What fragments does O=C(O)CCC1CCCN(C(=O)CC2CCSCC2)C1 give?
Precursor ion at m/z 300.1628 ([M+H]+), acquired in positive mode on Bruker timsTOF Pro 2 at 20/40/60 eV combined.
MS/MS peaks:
65.0391 2 C5H5+
79.0541 3 C6H7+
81.0703 7 C6H9+
95.0861 5 C7H11+
96.0809 24 C6H10N+
99.0265 52 C5H7S+
101.0214 2
101.0411 2 C5H9S+
115.0577 42 C6H11S+
140.1079 18 C8H14NO+
143.0530 100 C7H11OS+
158.1180 27 C8H16NO2+
300.1637 17 C15H26NO3S+
Ion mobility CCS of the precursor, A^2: 170.3
